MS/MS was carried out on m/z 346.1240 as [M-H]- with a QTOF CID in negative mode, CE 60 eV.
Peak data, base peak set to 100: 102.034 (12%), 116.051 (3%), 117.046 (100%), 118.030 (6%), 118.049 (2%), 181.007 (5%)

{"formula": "C17H21N3O3S", "smiles": "C=CCNC(=O)C1(NS(=O)(=O)c2ccc(C#N)cc2)CCCCC1"}
